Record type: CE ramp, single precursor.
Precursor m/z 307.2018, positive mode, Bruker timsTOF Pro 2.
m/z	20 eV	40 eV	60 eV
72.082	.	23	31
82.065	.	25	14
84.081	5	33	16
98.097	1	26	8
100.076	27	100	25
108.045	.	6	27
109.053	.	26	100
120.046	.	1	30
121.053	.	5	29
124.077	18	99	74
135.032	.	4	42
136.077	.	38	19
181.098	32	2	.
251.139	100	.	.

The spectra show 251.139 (C13H19N2O3+) as the strongest signal at low energy, with 109.053 (C6H7NO+) taking its place at high energy.
Adduct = [M+H]+
Formula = C17H26N2O3
Name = N-(2-methoxyphenyl)-2-[(2,2,5,5-tetramethyloxolan-3-yl)amino]acetamide
Smiles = COc1ccccc1NC(=O)CNC1CC(C)(C)OC1(C)C
